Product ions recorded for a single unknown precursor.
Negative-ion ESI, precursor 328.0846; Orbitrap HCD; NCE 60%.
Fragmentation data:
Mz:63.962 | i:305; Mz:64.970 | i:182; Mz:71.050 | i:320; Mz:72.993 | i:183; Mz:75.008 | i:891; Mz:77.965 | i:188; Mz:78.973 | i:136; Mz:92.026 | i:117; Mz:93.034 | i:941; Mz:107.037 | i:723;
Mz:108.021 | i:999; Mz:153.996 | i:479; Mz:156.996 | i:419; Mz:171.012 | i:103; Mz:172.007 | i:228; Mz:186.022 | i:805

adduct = [M-H]-
precursor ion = C14H18NO6S-
fragments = 186.022 C7H8NO3S-; 156.996 C6H5O3S-; 153.996 C6H4NO2S-; 107.037 C6H5NO-; 93.034 C6H5O-; 75.008 C2H3O3-; 71.050 C4H7O-; 63.962 O2S-
formula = C14H19NO6S
smiles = c1(OC)ccccc1S(=O)(=O)N1CCC(OCC(=O)O)CC1
